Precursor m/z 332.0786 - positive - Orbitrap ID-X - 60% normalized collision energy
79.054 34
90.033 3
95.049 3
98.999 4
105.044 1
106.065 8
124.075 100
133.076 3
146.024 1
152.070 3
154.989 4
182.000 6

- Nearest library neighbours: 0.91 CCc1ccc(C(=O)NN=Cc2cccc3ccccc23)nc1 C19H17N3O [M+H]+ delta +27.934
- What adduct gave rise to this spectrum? [M+H]+
- MONOISOTOPIC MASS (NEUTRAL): 331.0724
- What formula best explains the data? C16H14ClN3O3
- Annotated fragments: 182.000 C8H5ClNO2+, 154.989 C7H4ClO2+, 106.065 C7H8N+, 98.999 C5H4Cl+, 79.054 C6H7+
- What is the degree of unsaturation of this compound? 11
- Annotation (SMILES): c12cc(C=NNC(=O)c3ccc(CC)cn3)c(Cl)cc1OCO2
